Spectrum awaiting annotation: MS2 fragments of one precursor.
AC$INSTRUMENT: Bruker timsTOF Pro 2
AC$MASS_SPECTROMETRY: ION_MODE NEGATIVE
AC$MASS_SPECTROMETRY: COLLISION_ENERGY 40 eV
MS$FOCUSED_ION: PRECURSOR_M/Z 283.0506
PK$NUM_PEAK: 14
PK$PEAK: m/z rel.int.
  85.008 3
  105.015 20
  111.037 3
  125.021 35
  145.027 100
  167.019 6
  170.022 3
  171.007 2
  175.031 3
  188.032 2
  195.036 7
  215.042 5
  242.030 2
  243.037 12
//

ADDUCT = [M-H]-
NEUTRAL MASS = 284.0573
PRECURSOR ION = C13H7F4N2O-
FRAGMENTS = 145.027 C7H4F3-, 125.021 C7H3F2-, 105.015 C7H2F-
FORMULA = C13H8F4N2O
RDBE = 9
GROUPS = amide; benzene ring; pyridine; aryl fluoride
SMILES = O=C(Cc1cc(F)c(F)cc1F)Nc1ccncc1F
